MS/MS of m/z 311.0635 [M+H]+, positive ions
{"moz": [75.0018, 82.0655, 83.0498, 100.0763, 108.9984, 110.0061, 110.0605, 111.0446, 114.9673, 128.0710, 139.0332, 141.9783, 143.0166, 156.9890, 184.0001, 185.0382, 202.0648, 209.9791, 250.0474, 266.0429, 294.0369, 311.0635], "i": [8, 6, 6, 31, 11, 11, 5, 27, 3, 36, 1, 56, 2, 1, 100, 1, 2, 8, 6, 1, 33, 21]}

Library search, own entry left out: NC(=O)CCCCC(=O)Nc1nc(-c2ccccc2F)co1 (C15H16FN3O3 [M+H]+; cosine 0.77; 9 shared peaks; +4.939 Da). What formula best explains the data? C12H14N4O2S2. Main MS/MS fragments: 294.0369 C12H12N3O2S2+; 184.0001 C6H6N3S2+; 128.0710 C6H10NO2+; 111.0446 C6H7O2+; 100.0763 C5H10NO+. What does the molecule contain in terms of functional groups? amide, thiophene. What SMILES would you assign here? NC(=O)CCCCC(=O)Nc1nc(-c2cccs2)ns1. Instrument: Bruker timsTOF Pro 2. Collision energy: 20/40/60 eV combined. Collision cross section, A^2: 168.6.
